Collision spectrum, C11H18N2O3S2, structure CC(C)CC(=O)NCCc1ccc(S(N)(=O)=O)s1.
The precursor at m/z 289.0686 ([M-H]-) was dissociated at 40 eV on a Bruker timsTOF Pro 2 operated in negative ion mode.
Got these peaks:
#ProductMz;Intensity;ion
77.965;1.000;NO2S-
79.980;0.736;H2NO2S-
94.996;0.186;C5H3S-
175.987;0.095;
164.019;0.082;C8H6NOS-
61.969;0.047;NOS-
